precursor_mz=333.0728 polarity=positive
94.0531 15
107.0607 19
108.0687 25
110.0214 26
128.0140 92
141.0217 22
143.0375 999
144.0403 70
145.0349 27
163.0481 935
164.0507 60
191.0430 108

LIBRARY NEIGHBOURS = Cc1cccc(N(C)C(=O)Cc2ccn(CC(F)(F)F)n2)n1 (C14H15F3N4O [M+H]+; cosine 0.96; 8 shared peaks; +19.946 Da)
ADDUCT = [M+H]+
NEUTRAL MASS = 332.0652
CANDIDATE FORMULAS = C13H12ClF3N4O (+1.1 ppm), C11H8F4N6O2 (+3.1 ppm), C10H18FO9P (-5.2 ppm), C10H13ClN6O5 (+5.8 ppm), C10H21ClN2O4S2 (+7.2 ppm); 98 CHNOPSFCl formulas within 10 ppm
FORMULA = C13H12ClF3N4O
NAME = N-(5-chloropyridin-2-yl)-N-methyl-2-[1-(2,2,2-trifluoroethyl)-1H-pyrazol-3-yl]acetamide
SMILES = N(C)(C(=O)Cc1ccn(CC(F)(F)F)n1)c1ccc(Cl)cn1
INSTRUMENT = Bruker timsTOF Pro 2
COLLISION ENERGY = 40 eV
CCS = 167.2
